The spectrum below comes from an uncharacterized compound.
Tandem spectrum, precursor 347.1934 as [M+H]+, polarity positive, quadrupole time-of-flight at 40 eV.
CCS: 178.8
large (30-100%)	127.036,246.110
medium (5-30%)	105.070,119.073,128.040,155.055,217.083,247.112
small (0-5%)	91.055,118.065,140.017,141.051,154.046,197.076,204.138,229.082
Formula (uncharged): C20H24F2N2O
Canonical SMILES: OC1CCN(Cc2ccc(CNCc3cc(F)ccc3F)cc2)CC1
